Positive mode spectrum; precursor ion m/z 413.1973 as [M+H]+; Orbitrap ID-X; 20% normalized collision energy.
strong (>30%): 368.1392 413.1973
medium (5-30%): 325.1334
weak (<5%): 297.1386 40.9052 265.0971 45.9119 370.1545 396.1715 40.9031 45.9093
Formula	C25H24N4O2
Smiles	CN(C)Cc1cccc(N=C(c2ccccc2)c2c(O)[nH]c3cc(C(N)=O)ccc23)c1
